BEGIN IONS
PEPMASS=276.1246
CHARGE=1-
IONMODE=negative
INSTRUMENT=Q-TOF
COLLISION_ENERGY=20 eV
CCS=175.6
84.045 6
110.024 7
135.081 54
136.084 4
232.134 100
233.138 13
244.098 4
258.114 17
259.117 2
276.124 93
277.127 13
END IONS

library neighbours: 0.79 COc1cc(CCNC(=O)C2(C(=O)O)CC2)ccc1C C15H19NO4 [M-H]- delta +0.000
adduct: [M-H]-
formula: C15H19NO4
fragments: 258.114 C15H16NO3-, 232.134 C14H18NO2-, 135.081 C9H11O-, 110.024 C5H4NO2-, 84.045 C4H6NO-
neutral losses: H2O (water) to 258.114; CO2 (carbon dioxide) to 232.134
groups: carboxylic acid, amide, methoxy, benzene ring
smiles: COc1cc(CCNC(=O)C2CC2C(=O)O)ccc1C
name: 2-{[2-(3-methoxy-4-methylphenyl)ethyl]carbamoyl}cyclopropane-1-carboxylic acid
